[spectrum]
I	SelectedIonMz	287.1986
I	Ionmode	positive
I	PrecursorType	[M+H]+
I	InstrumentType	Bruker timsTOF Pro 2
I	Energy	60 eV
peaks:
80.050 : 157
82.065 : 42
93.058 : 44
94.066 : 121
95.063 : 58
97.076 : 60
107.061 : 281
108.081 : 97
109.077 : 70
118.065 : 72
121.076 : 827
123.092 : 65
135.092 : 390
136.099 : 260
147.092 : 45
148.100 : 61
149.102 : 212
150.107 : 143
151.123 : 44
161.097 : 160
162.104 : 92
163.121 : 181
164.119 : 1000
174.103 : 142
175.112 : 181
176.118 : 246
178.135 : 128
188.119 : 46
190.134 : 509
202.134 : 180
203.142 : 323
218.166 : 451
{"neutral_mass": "286.1906", "formula": "C15H22N6", "groups": "aniline nitrogen; piperidine; pyrimidine", "smiles": "CCc1cc(N2CCCC(n3ccnn3)C2)nc(CC)n1"}
